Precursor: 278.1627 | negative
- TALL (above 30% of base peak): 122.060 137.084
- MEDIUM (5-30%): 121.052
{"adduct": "[M-H]-", "formula": "C13H21N5O2", "fragments": "137.084 C6H9N4-; 122.060 C7H8NO-; 121.052 C5H5N4-", "rdbe": "6", "smiles": "C(=O)(Nc1cnc(N(C)C)nc1)NC1(COC)CCC1", "instrument": "Bruker timsTOF Pro 2", "collision_energy": "40 eV", "ccs": "183.9"}
